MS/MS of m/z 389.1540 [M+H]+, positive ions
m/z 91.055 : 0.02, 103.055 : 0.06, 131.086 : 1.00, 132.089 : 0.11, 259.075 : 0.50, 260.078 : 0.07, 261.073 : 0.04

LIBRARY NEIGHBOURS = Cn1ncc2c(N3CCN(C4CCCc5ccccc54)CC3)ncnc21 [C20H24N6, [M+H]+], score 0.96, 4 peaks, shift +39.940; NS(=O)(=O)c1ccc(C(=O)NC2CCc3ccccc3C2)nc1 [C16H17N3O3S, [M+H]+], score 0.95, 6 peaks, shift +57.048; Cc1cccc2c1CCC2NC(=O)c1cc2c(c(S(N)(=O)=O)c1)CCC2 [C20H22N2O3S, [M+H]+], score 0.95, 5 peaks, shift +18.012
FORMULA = C20H24N2O4S
SMILES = O=C(NC1(c2ccccc2)CCC1)c1ccc(S(=O)(=O)N2CCCCC2)o1
NAME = N-(1-phenylcyclobutyl)-5-(piperidine-1-sulfonyl)furan-2-carboxamide
INSTRUMENT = Bruker timsTOF Pro 2
COLLISION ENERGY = 20 eV
CCS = 195.5
